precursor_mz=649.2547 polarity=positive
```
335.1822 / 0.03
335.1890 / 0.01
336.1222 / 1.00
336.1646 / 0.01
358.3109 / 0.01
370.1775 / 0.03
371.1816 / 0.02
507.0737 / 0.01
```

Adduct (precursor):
[2M+Na]+
Exact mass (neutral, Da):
313.1314
Empirical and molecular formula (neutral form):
C18H19NO4
Which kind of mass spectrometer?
Bruker timsTOF Pro 2
Which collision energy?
20 eV
CCS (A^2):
260.6
